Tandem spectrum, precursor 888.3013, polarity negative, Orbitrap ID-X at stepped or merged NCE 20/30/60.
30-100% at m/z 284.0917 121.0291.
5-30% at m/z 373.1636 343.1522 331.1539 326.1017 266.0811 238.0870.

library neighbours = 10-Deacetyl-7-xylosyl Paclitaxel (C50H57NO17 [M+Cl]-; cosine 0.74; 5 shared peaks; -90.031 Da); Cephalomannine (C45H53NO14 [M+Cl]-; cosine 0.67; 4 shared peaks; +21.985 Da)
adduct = [M+Cl]-
formula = C47H51NO14
smiles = CC(=O)OC1C(=O)C2(C)C(O)CC3OCC3(OC(C)=O)C2C(OC(=O)c2ccccc2)C2(O)CC(OC(=O)C(O)C(NC(=O)c3ccccc3)c3ccccc3)C(C)=C1C2(C)C
name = 7-Epitaxol
main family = Taxaceae
